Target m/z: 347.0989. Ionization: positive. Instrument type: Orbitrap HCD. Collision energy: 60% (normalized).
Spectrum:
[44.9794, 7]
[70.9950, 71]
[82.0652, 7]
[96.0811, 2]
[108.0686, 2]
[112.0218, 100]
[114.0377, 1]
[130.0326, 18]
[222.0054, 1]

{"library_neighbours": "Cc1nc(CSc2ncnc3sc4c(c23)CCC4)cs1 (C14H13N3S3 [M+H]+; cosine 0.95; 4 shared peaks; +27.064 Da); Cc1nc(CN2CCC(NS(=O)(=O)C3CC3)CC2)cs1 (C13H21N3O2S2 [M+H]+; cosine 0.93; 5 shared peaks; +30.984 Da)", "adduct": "[M+H]+", "formula": "C16H18N4OS2", "fragments": "112.0218 C5H6NS+, 82.0652 C5H8N+", "smiles": "Cc1nc(CN2CCC(c3nnc(-c4ccsc4)o3)CC2)cs1"}
